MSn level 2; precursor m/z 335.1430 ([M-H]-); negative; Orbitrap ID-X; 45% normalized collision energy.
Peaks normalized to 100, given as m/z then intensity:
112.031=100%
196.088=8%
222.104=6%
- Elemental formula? C15H18F2N6O
- Note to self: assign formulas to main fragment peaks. 112.031 C4H3FN3-
- Can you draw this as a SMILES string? CC(C)c1nc(N2CCN(c3ncncc3F)CC2)[nH]c(=O)c1F
